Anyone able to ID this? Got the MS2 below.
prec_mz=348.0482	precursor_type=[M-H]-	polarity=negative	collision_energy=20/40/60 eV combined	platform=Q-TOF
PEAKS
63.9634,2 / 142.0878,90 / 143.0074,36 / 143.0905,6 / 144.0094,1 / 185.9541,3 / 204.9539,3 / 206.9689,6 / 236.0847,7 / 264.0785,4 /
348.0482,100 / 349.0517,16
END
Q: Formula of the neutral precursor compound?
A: C14H17ClFNO4S
Q: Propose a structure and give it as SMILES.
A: CC1CN(S(=O)(=O)Cc2c(F)cccc2Cl)CCC1C(=O)O
